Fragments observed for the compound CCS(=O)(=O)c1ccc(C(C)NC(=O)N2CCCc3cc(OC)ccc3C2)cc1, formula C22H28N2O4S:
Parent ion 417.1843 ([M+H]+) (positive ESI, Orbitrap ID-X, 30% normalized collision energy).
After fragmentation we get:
44.0494	100	C2H6N+
135.0803	20	C9H11O+
161.0961	36	C11H13O+
178.1228	41	C11H16NO+
197.0636	2	C10H13O2S+
204.1022	7	C12H14NO2+
221.1290	8	C12H17N2O2+
